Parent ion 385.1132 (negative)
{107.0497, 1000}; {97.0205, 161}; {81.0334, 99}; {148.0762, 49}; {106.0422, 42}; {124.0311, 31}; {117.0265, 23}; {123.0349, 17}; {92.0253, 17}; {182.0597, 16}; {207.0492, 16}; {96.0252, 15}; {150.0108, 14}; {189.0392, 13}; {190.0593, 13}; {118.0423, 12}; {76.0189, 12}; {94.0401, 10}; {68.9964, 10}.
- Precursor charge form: [M+HCOO]-
- Candidate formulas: C15H15F3N4O2 (+0.8 ppm), C10H13FN10O3 (-1.8 ppm), C20H18ClFN2 (+2.2 ppm), C13H20F3N2O3P (-4.0 ppm), C15H27Cl2O2P (+7.1 ppm); 77 CHNOPSFCl formulas within 10 ppm
- Candidate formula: C15H15F3N4O2
- From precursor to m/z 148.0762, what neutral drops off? C7H6F3N3O3
- Compound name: 1-(3,4-dihydro-2H-1-benzopyran-3-yl)-3-[1-(2,2,2-trifluoroethyl)-1H-pyrazol-4-yl]urea
- Identify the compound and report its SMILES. c1cccc2c1CC(NC(=O)Nc1cnn(CC(F)(F)F)c1)CO2
- Instrument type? Bruker timsTOF Pro 2
- Which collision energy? 60 eV
- Collision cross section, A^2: 262.1
